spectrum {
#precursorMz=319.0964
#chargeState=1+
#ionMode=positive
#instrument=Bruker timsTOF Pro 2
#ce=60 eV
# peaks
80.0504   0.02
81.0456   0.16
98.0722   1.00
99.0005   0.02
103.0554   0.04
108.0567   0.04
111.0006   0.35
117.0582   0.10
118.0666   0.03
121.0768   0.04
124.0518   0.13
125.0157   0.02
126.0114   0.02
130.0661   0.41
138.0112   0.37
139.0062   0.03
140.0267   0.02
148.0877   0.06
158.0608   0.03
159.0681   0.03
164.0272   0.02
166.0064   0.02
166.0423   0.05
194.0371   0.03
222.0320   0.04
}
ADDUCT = [M+H]+
NEUTRAL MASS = 318.0884
PRECURSOR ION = C15H16ClN4O2+
FRAGMENTS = 138.0112 C7H5ClN+, 130.0661 C9H8N+, 111.0006 C6H4Cl+, 98.0722 C4H8N3+, 81.0456 C4H5N2+
FORMULA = C15H15ClN4O2
RDBE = 10
GROUPS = amide, lactam, benzene ring, pyrazole, aryl chloride
SMILES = Cc1cc(NC(=O)C2CCN(c3ccc(Cl)cc3)C2=O)[nH]n1
